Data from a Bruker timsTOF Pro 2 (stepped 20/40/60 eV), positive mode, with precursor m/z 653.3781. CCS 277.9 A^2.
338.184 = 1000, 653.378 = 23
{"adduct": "[2M+Na]+", "formula": "C18H25N3O2", "fragments": "338.184 C18H25N3NaO2+"}
